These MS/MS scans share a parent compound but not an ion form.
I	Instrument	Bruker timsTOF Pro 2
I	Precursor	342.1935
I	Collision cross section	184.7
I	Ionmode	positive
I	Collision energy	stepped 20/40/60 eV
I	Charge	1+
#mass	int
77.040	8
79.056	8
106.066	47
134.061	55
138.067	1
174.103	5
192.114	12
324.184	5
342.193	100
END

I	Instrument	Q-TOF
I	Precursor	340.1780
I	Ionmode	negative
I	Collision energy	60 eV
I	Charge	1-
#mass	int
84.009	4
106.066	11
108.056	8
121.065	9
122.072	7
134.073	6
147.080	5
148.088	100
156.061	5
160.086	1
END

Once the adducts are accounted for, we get 341.1862 from 342.1935 as [M+H]+; 341.1853 from 340.1780 as [M-H]-.
- Assigned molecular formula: C18H23N5O2
- Fragment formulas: from the [M-H]- precursor, 148.088 C8H10N3-, 134.073 C7H8N3-, 122.072 C6H8N3-, 108.056 C5H6N3-, 106.066 C7H8N-
- Which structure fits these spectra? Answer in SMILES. Cc1ccc(C(=O)NCC2CCC(c3nc(C4CC4)n[nH]3)O2)c(C)n1
- What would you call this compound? N-{[(2R,5S)-5-(3-cyclopropyl-1H-1,2,4-triazol-5-yl)oxolan-2-yl]methyl}-2,6-dimethylpyridine-3-carboxamide
